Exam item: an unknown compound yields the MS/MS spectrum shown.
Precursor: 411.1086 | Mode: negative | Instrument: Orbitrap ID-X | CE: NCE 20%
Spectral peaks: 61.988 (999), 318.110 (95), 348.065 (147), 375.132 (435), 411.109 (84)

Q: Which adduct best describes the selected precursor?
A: [M+Cl]-
Q: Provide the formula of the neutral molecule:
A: C20H19F3N2O2
Q: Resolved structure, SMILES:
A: CNC(=O)C(NC(=O)C1CC1c1ccc(C(F)(F)F)cc1)c1ccccc1
